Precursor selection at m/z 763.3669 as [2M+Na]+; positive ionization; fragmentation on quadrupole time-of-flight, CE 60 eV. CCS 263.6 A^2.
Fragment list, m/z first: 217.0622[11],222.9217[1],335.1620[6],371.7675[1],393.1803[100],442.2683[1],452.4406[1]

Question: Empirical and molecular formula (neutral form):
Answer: C21H26N2O4
Question: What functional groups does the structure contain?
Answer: carboxylic acid, amide, benzene ring, piperidine
Question: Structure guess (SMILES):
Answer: CC(=O)N1C=Cc2ccccc2C1CC(=O)N1CCCC(CCC(=O)O)C1
